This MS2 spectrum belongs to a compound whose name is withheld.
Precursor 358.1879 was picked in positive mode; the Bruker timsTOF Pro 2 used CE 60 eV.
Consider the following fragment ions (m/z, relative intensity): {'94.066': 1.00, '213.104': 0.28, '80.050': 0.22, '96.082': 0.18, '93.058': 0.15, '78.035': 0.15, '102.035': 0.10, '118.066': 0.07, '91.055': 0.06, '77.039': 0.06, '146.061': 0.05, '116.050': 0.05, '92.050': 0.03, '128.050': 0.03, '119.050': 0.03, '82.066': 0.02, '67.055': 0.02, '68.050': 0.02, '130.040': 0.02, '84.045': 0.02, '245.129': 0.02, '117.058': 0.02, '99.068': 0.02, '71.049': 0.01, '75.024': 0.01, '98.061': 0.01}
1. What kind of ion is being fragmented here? [M+H]+
2. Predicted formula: C18H23N5O3
3. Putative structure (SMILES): CCn1c(C2CC(OC)CN2CCOc2ccc(C#N)cc2)n[nH]c1=O
4. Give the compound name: 4-{2-[(2S,4S)-2-(4-ethyl-5-oxo-4,5-dihydro-1H-1,2,4-triazol-3-yl)-4-methoxypyrrolidin-1-yl]ethoxy}benzonitrile
